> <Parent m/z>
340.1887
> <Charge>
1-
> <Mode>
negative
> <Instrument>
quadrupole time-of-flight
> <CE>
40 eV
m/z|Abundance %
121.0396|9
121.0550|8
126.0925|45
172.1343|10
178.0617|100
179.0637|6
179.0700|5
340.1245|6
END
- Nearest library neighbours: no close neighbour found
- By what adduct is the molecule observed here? [M+HCOO]-
- Determine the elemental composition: C15H25N3O3
- Annotated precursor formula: C16H26N3O5-
- Propose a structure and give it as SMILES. C1(OCC)CC(O)(CNC(=O)Cc2cnn(C)c2)C1(C)C
